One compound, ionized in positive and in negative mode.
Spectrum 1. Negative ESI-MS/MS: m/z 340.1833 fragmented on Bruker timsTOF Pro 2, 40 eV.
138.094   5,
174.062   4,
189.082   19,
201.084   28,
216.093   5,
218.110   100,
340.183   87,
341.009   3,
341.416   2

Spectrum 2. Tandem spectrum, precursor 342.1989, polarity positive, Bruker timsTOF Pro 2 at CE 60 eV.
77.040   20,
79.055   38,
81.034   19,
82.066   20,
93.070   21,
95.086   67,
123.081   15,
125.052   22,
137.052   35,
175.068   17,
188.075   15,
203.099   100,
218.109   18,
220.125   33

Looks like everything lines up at 341.1906 from 340.1833 as [M-H]-; 341.1916 from 342.1989 as [M+H]+ neutral.
Formula: C20H24FN3O
For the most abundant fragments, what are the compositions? from the [M+H]+ precursor, 220.125 C12H15FN3+; 203.099 C12H12FN2+; 137.052 C7H6FN2+; 95.086 C7H11+; 82.066 C5H8N+
Putative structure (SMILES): O=C(C1C2CCCCC21)N1CCC(c2nc3c(F)cccc3[nH]2)CC1
